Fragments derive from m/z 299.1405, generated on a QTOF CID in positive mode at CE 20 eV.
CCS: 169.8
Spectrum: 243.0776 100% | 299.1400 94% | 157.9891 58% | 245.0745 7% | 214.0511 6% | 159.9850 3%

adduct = [M+Na]+
candidate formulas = C12H22ClFN4 (-1.5 ppm), C12H24N2O3S (+1.9 ppm), C17H21FO2 (-4.6 ppm), C10H21FN6S (-7.1 ppm); 14 CHNOPSFCl formulas within 10 ppm
formula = C12H24N2O3S
precursor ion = C12H24N2NaO3S+
fragments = 243.0776 C8H16N2NaO3S+; 214.0511 C7H13NNaO3S+; 157.9891 C3H5NNaO3S+
groups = sulfone, urea
smiles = CCN(C(=O)NCCS(=O)(=O)C(C)(C)C)C1CC1
